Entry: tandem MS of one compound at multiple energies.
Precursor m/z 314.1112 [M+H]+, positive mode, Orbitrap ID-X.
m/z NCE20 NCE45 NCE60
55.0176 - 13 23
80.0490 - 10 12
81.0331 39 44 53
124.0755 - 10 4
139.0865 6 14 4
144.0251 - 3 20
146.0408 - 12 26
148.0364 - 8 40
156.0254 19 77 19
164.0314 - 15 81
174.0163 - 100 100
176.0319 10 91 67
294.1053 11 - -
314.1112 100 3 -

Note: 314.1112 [C14H15F3N3O2+] is the top peak at low CE, replaced by 174.0163 [C7H3F3NO+] once the energy is high.
fragments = 294.1053 C14H14F2N3O2+, 176.0319 C7H5F3NO+, 174.0163 C7H3F3NO+, 156.0254 C7H4F2NO+, 148.0364 C6H5F3N+, 139.0865 C7H11N2O+, 124.0755 C7H10NO+, 81.0331 C5H5O+
formula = C14H14F3N3O2
smiles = O=C1CC2(CCN(C(=O)c3cncc(C(F)(F)F)c3)C2)CN1
